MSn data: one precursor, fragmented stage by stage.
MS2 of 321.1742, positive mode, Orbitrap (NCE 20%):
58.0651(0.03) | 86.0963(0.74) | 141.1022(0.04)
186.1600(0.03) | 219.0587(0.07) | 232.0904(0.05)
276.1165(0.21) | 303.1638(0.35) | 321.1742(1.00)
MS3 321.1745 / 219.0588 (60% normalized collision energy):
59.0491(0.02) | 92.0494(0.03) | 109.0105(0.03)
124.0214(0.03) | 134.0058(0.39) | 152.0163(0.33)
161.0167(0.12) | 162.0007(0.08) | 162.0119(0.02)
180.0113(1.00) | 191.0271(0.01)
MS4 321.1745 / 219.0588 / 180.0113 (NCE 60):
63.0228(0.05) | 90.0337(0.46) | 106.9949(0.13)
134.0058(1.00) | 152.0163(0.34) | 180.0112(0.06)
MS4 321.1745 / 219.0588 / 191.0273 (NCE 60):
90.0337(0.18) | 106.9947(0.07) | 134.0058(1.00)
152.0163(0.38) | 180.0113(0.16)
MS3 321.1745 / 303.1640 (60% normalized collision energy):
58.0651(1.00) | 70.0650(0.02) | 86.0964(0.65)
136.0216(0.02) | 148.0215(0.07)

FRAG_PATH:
C16H25N4OS+, minus C5H14N2 gives C11H11N2OS+, minus C2H4 gives C9H7N2OS+
C16H25N4OS+, minus H2O gives C16H23N4S+
1. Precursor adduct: [M+H]+
2. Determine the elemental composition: C16H24N4OS
3. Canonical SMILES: CN(C)CCCNCCCNC(=O)c1nc2ccccc2s1
